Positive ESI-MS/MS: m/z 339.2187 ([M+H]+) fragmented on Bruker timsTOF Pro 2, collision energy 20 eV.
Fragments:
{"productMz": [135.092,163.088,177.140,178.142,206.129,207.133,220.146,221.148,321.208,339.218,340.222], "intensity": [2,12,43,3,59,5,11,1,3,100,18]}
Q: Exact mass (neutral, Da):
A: 338.2107
Q: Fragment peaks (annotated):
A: 206.129 C11H16N3O+, 177.140 C11H17N2+, 163.088 C9H11N2O+
Q: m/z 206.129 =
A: C11H16N3O+
Q: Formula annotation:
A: C20H26N4O
Q: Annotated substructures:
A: amide, tertiary amine, benzene ring, piperazine, pyrazole
Q: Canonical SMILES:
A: CN1CCN(C(=O)Cc2n[nH]c3c2CCCC3)C(c2ccccc2)C1
Q: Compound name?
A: 1-(4-methyl-2-phenylpiperazin-1-yl)-2-(4,5,6,7-tetrahydro-1H-indazol-3-yl)ethan-1-one
